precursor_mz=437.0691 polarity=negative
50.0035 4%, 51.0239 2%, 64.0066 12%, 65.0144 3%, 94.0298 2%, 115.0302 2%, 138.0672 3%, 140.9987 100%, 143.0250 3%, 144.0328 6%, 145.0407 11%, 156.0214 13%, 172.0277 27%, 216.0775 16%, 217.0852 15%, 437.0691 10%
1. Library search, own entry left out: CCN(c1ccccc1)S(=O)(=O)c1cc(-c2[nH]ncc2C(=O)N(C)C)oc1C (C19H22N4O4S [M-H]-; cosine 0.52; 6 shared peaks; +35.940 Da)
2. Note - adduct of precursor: [M-H]-
3. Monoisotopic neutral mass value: 438.0765
4. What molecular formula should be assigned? C18H19ClN4O5S
5. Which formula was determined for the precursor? C18H18ClN4O5S-
6. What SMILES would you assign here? COc1ccc(Cl)cc1NS(=O)(=O)c1cc(-c2[nH]ncc2C(=O)N(C)C)oc1C
7. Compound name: 5-{4-[(5-CHLORO-2-METHOXYPHENYL)SULFAMOYL]-5-METHYLFURAN-2-YL}-N,N-DIMETHYL-1H-PYRAZOLE-4-CARBOXAMIDE
8. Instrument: Orbitrap ID-X, MSn scans merged into one pseudo-MS2
9. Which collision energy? NCE 20/40/45/60 merged
